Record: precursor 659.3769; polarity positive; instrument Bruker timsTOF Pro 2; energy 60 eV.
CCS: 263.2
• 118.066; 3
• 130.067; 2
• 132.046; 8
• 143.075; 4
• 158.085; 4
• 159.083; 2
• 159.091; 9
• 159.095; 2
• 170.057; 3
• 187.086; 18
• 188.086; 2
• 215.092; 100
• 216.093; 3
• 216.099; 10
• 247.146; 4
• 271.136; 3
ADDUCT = [2M+H]+
NEUTRAL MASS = 329.1852
FORMULA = C17H23N5O2
FRAGMENTS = 158.085 C10H10N2+; 143.075 C10H9N+; 132.046 C8H6NO+; 118.066 C8H8N+
SMILES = CC1CN(C(=O)c2ccc(NCc3cnnn3C)cc2)CC(C)O1
